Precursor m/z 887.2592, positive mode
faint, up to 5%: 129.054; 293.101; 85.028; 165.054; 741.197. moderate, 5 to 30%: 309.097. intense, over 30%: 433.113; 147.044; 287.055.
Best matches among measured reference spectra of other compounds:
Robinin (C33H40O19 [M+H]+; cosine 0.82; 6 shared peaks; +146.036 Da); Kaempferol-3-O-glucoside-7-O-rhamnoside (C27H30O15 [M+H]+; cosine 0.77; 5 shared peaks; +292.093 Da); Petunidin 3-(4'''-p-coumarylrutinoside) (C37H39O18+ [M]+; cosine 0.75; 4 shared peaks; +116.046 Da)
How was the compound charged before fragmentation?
[M+H]+
Give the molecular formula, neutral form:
C42H46O21
Which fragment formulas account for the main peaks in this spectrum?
433.113 C21H21O10+, 147.044 C9H7O2+, 129.054 C6H9O3+
Anything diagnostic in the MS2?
147.044 = coumaroyl acylium
Compound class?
Flavonoid glycosides
Classify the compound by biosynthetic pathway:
Shikimates and Phenylpropanoids; Flavonoids; Flavonols
Best-matching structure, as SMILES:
CC1OC(OCC2OC(Oc3c(-c4ccc(O)cc4)oc4cc(OC5OC(C)C(O)C(O)C5O)cc(O)c4c3=O)C(O)C(O)C2OC(=O)C=Cc2ccc(O)cc2)C(O)C(O)C1O
Organism(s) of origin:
Eustoma exaltatum
Which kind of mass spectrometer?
Orbitrap ID-X
CE:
NCE 15
